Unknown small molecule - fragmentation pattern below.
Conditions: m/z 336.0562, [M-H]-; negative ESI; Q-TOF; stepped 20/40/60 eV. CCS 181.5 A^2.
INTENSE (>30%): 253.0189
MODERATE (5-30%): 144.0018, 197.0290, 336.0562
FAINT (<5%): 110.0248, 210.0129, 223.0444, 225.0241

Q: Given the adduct [M-H]-, what is the neutral mass? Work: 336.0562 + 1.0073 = 337.0635 Da.
Mass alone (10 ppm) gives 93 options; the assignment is C15H13ClFN3O3, error +1.6 ppm, RDBE 10.
Breaking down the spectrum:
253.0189 C11H7ClFN2O2-, loss of C4H5NO
197.0290 C9H7ClFN2-, loss of C6H5NO3
144.0018 C6H4ClFN-, loss of C9H8N2O3
110.0248 C5H4NO2-, loss of C10H8ClFN2O
Here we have N-[1-(3-chloro-4-fluorophenyl)-2-oxopyrrolidin-3-yl]-3-methyl-1,2-oxazole-5-carboxamide, C15H13ClFN3O3, whose SMILES is Cc1cc(C(=O)NC2CCN(c3ccc(F)c(Cl)c3)C2=O)on1.
